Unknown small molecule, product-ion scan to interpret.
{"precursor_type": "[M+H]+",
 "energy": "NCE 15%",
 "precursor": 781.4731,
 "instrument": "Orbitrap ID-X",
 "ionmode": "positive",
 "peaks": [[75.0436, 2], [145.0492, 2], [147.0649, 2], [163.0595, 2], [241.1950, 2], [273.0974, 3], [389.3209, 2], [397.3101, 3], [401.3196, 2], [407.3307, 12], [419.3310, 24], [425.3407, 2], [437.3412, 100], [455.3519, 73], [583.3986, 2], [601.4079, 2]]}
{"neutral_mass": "780.4660", "precursor_ion": "C42H69O13+", "formula": "C42H68O13", "np_class": "Terpenoids; Triterpenoids", "name": "saikosaponin B", "smiles": "CC1OC(OC2CCC3(C)C(CCC4(C)C3C=CC3=C5CC(C)(C)CCC5(CO)C(O)CC34C)C2(C)CO)C(O)C(OC2OC(CO)C(O)C(O)C2O)C1O", "main_genus": "Bupleurum"}
